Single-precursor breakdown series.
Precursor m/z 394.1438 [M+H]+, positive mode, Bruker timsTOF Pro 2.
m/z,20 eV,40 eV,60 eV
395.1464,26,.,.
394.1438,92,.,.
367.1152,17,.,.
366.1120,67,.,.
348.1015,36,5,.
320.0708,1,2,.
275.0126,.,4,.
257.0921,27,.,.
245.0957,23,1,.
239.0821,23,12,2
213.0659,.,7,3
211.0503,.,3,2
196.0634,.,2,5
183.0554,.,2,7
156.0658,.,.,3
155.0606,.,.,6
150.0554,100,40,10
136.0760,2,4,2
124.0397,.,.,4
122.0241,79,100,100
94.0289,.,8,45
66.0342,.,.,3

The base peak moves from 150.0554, C8H8NO2+, at the lowest energy to 122.0241, C6H4NO2+, at the highest.
Annotate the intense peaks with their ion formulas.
366.1120 C16H20N3O5S+; 348.1015 C16H18N3O4S+; 257.0921 C14H13N2O3+; 245.0957 C10H17N2O3S+; 239.0821 C14H11N2O2+; 150.0554 C8H8NO2+; 122.0241 C6H4NO2+; 94.0289 C5H4NO+
Give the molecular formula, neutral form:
C18H23N3O5S
Identify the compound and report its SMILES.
N(C(=O)c1cccnc1OCC)c1ccc(OCC)c(S(=O)(=O)N(C)C)c1
Compound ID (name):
N-[3-(dimethylsulfamoyl)-4-ethoxyphenyl]-2-ethoxypyridine-3-carboxamide
